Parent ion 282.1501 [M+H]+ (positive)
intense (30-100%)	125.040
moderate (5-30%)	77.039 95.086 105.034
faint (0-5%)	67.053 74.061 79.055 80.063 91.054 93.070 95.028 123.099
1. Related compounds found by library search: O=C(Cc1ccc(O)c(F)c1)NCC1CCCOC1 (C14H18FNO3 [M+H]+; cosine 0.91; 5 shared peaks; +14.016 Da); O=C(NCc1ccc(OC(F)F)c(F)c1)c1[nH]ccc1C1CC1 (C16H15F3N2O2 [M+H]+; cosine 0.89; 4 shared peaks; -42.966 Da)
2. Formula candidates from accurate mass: C15H20FNO3 (+0.4 ppm), C13H22F3NS (+1.1 ppm), C18H19NO2 (+4.4 ppm); 17 CHNOPSFCl formulas within 10 ppm
3. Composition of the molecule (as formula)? C15H20FNO3
4. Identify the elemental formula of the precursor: C15H21FNO3+
5. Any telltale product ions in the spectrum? 91.054 = benzyl/tropylium, 77.039 = phenyl
6. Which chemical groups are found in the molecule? amide, phenol, benzene ring, aryl fluoride
7. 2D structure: C1CC(NC(=O)Cc2ccc(O)c(F)c2)CC(C)(C)O1
8. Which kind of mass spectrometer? Bruker timsTOF Pro 2
9. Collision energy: 60 eV
10. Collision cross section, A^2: 163.5
